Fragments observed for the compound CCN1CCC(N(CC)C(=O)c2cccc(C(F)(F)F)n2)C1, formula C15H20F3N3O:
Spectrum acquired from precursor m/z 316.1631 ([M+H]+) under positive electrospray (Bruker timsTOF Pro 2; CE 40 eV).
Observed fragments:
68.050 44
70.066 279
96.081 121
98.097 999
146.022 74
173.032 54
174.016 31
215.080 30
217.095 40
231.075 44
316.164 26
CCS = 170.4
